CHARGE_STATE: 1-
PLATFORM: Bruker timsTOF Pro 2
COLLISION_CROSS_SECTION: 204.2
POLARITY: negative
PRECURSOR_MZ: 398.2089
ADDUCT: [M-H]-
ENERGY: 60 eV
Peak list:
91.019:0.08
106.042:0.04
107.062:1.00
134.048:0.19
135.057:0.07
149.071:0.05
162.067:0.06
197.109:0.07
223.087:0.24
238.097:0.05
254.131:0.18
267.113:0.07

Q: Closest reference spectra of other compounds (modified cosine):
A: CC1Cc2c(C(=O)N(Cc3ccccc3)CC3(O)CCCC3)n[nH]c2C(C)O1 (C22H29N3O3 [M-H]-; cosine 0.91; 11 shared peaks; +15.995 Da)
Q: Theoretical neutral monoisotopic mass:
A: 399.2158
Q: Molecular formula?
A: C22H29N3O4
Q: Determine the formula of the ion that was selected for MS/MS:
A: C22H28N3O4-
Q: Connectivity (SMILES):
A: CC1Cc2c(C(=O)N(Cc3ccccc3)CC3(O)CCOCC3)n[nH]c2C(C)O1
